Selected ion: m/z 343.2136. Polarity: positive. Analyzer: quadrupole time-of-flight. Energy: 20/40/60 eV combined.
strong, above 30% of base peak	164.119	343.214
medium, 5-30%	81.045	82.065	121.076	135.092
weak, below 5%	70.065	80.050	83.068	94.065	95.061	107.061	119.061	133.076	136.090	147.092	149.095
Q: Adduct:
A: [M+H]+
Q: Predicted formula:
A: C19H26N4O2
Q: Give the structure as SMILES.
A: n1ccc(C2CCCN(CC(=O)NCCOc3cccc(C)c3)C2)[nH]1
